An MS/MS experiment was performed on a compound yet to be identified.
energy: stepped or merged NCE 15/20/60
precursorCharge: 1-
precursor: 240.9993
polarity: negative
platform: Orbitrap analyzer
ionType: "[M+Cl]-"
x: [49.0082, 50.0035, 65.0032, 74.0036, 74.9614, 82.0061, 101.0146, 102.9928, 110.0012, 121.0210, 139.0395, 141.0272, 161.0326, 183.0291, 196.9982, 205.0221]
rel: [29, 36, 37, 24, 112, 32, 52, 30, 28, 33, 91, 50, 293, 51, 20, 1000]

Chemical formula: C7H5F3N2O2. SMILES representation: Nc1ccc(C(F)(F)F)nc1C(=O)O.
